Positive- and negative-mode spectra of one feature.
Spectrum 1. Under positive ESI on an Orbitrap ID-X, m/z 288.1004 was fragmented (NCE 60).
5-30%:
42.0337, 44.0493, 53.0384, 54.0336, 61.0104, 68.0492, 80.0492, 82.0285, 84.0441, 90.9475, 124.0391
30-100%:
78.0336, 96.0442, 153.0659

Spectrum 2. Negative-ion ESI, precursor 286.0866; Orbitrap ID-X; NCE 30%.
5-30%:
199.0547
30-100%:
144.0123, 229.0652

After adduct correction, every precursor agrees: 287.0931 from 288.1004 as [M+H]+, 287.0939 from 286.0866 as [M-H]-.
Which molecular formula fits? C11H17N3O4S. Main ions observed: from the [M-H]- precursor, 229.0652 C9H13N2O3S-, 199.0547 C8H11N2O2S-, 144.0123 C5H6NO2S-. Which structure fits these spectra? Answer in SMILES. CNC(=O)c1cc(S(=O)(=O)N2CC(CO)C2)cn1C.
